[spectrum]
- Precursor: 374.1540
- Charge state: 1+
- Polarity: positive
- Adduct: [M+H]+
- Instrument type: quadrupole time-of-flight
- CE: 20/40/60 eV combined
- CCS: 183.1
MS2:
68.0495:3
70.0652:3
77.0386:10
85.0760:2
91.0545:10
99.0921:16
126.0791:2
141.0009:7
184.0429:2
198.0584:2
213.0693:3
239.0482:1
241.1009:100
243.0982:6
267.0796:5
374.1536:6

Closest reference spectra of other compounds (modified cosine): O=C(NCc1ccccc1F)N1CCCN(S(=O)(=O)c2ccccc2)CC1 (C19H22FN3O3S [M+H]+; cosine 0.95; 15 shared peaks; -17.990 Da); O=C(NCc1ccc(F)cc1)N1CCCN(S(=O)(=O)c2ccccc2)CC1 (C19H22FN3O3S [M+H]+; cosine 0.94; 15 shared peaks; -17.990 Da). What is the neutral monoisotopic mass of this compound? 373.1460. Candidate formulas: C19H23N3O3S (+1.9 ppm), C16H24F5NOS (-8.4 ppm), C24H23NOS (-8.9 ppm); 87 CHNOPSFCl formulas within 10 ppm. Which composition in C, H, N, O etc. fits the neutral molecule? C19H23N3O3S. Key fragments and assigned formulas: 267.0796 C12H15N2O3S+, 213.0693 C9H13N2O2S+, 141.0009 C6H5O2S+, 99.0921 C5H11N2+, 91.0545 C7H7+, 77.0386 C6H5+. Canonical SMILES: O=C(NCc1ccccc1)N1CCCN(S(=O)(=O)c2ccccc2)CC1.
